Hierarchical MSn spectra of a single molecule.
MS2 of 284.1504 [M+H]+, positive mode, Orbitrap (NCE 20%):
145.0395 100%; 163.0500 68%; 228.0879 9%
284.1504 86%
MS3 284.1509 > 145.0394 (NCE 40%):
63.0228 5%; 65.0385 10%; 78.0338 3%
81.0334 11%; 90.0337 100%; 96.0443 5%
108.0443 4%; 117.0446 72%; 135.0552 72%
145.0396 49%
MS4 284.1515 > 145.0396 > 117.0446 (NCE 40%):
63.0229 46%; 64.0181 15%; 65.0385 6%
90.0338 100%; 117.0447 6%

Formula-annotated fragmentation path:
C15H18N5O+ -(C7H13N3)-> C8H5N2O+ -(CO)-> C7H5N2+
1. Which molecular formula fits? C15H17N5O
2. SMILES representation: CC(C)Cn1cc(NC(=O)c2ncn3ccccc23)cn1
